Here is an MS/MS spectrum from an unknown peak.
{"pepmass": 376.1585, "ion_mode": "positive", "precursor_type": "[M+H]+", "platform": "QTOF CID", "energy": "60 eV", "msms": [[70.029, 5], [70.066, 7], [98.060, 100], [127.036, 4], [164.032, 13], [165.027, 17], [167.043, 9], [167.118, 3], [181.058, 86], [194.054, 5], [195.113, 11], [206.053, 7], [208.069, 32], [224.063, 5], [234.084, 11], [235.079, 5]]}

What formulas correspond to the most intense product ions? 234.084 C12H10F2N3+, 208.069 C10H8F2N3+, 195.113 C10H15N2O2+, 165.027 C8H3F2N2+, 98.060 C5H8NO+. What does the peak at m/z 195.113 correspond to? C10H15N2O2+. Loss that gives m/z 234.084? C6H10N2O2. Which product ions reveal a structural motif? 70.066 = pyrrolinium (proline/pyrrolidine immonium). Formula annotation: C18H19F2N5O2. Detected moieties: amide, aniline nitrogen, benzene ring, piperazine, pyrrolidine, pyrimidine, aryl fluoride. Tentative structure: O=C(C(=O)N1CCN(c2ncnc3c(F)c(F)ccc23)CC1)N1CCCC1. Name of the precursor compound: 1-[4-(7,8-difluoroquinazolin-4-yl)piperazin-1-yl]-2-(pyrrolidin-1-yl)ethane-1,2-dione.
